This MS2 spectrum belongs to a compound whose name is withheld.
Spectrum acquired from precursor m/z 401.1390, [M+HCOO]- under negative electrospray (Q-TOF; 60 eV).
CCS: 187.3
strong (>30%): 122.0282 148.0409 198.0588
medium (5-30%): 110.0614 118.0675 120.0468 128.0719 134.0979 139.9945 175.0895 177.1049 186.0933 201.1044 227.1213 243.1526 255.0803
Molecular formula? C16H24N2O5S
Annotated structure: CC(C)NS(=O)(=O)c1ccc(C(=O)N2CCC(CO)C(O)C2)cc1
Chemical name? 4-[3-hydroxy-4-(hydroxymethyl)piperidine-1-carbonyl]-N-(propan-2-yl)benzene-1-sulfonamide
